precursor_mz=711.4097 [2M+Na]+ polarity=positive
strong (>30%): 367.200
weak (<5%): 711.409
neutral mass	344.2100
formula	C20H28N2O3
instrument	Bruker timsTOF Pro 2
collision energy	20 eV
ccs	260.2
